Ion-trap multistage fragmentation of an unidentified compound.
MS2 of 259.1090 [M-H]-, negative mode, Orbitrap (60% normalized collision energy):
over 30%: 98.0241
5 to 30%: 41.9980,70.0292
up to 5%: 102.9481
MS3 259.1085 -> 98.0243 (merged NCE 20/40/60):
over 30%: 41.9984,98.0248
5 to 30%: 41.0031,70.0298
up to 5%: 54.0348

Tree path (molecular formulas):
C14H15N2O3- -(C10H11NO)-> C4H4NO2-
Formula: C14H16N2O3
Class: Organic acids and derivatives / Carboxylic acids and derivatives
Smiles: COC(=O)C(Cc1c[nH]c2ccccc12)NC(C)=O
